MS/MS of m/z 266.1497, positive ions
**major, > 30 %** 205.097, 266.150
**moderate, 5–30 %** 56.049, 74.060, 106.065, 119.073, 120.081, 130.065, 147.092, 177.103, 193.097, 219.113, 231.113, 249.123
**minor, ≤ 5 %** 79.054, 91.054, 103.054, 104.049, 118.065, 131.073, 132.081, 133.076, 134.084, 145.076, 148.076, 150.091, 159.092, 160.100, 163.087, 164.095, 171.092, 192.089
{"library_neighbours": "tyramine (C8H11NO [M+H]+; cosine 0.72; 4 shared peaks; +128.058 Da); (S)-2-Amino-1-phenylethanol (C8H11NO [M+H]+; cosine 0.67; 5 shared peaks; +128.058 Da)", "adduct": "[M+H]+", "candidate_formulas": "C11H21F2N3S (0.0 ppm), C13H19N3O3 (-0.8 ppm), C8H20ClN7O (+2.4 ppm), C7H20N7O2P (+3.1 ppm)", "formula": "C13H19N3O3", "fragments": "231.113 C13H15N2O2+, 205.097 C11H13N2O2+, 74.060 C3H8NO+", "smiles": "NCC(O)CNc1ccc(N2CCOCC2=O)cc1", "instrument": "Orbitrap ID-X", "collision_energy": "NCE 20/30/60 merged"}
